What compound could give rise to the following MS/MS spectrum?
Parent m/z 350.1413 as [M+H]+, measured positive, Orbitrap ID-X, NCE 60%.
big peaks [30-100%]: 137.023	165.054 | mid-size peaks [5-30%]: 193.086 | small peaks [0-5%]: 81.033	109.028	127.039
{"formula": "C18H23NO4S", "smiles": "C(C)Oc1cc(C(=O)NCC(OC)c2ccsc2)ccc1OCC"}
